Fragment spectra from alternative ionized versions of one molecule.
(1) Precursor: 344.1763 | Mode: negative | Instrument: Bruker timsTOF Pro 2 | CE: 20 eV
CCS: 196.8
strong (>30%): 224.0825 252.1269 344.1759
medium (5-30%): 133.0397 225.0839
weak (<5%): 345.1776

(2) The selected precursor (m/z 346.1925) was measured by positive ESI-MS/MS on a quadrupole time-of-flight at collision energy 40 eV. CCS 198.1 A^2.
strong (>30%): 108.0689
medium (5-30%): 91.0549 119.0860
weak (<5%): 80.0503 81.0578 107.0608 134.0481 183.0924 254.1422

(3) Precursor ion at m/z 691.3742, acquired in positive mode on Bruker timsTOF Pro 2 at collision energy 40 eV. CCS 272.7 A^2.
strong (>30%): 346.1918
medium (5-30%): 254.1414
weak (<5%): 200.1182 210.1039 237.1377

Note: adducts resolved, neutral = 345.1836 from 344.1763 as [M-H]-, 345.1852 from 346.1925 as [M+H]+, 345.1835 from 691.3742 as [2M+H]+.
Elemental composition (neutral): C22H23N3O. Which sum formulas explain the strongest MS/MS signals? from the [M-H]- precursor, 252.1269 C16H16N2O-; 224.0825 C13H10N3O-; 133.0397 C7H5N2O-. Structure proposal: c1cccc(C(CC)C(=O)Nc2ccc(NCc3ccccn3)cc2)c1.
